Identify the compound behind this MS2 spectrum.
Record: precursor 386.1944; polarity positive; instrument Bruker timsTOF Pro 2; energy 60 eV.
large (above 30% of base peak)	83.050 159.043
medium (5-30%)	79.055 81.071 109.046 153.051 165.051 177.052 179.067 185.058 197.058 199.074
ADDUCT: [M+H]+
NEUTRAL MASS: 385.1865
PRECURSOR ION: C20H27F3NO3+
FRAGMENTS: 199.074 C11H10F3+; 83.050 C5H7O+; 81.071 C6H9+
FORMULA: C20H26F3NO3
RDBE: 7
GROUPS: amide, benzene ring, trifluoromethyl
SMILES: O=C(CCC1CCOC1)NCC1(c2cccc(C(F)(F)F)c2)CCOCC1
NAME: 3-(oxolan-3-yl)-N-({4-[3-(trifluoromethyl)phenyl]oxan-4-yl}methyl)propanamide
